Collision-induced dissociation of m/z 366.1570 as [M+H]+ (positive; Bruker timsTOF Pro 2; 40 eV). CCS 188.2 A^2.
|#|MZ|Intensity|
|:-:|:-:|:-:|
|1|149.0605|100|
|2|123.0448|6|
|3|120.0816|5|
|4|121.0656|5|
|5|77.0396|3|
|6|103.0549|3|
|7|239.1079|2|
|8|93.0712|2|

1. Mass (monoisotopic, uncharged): 365.1488
2. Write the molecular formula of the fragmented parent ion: C19H20N5O3+
3. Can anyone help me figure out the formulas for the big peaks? 149.0605 C9H9O2+; 123.0448 C7H7O2+; 121.0656 C8H9O+; 120.0816 C8H10N+; 77.0396 C6H5+
4. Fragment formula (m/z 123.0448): C7H7O2+
5. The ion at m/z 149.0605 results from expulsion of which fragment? C10H11N5O
6. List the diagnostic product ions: 77.0396 = phenyl
7. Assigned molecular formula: C19H19N5O3
8. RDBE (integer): 13
9. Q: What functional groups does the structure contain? amide, benzene ring
10. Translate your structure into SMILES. O=C(NCc1ccc2c(c1)OCCO2)C(Cc1ccccc1)n1cnnn1
